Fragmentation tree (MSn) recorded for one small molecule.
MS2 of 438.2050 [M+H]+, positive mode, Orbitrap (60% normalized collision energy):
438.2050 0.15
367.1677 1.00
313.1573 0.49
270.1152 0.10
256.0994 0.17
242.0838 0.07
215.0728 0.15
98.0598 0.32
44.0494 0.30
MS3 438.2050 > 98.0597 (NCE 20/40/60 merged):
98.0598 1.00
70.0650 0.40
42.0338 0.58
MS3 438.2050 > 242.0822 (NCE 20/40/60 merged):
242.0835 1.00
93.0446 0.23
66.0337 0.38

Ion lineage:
C22H25FN7O2+ -(C17H17FN6O)-> C5H8NO+
C22H25FN7O2+ -(C10H16N2O2)-> C12H9FN5+
{"formula": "C22H24FN7O2", "smiles": "C1CN(c2ccc3nnc(-c4cccc(F)c4)n3n2)CCCN1C(=O)C1CC(=O)N(C)C1"}
